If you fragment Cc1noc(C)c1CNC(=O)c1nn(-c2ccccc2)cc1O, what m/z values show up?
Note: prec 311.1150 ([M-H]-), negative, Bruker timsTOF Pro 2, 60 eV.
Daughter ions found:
(65.999 3)
(77.041 100)
(102.036 4)
(104.052 3)
(109.040 6)
(117.045 24)
(123.057 2)
(131.036 7)
(159.056 4)
